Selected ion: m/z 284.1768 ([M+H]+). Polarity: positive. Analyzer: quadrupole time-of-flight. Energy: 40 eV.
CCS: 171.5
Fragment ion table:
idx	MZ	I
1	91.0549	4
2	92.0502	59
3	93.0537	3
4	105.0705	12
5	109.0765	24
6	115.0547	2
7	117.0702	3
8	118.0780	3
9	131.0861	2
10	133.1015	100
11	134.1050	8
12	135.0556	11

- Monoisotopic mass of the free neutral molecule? 283.1685
- Elemental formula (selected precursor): C17H22N3O+
- Annotate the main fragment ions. 135.0556 C7H7N2O+, 133.1015 C10H13+, 109.0765 C6H9N2+, 105.0705 C8H9+, 92.0502 C6H6N+, 91.0549 C7H7+
- Which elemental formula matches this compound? C17H21N3O
- Resolved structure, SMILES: Cc1cc(C)c(CNC(=O)NCc2ccccn2)c(C)c1
